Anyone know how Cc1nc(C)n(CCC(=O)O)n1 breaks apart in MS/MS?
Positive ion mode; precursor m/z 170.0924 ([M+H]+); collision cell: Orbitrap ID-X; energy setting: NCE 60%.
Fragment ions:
m/e, Abundance, ion
42.034, 19, 
43.018, 3, C2H3O+
45.033, 5, C2H5O+
55.018, 2, C3H3O+
57.044, 38, 
73.028, 4, C3H5O2+
98.071, 100, C4H8N3+
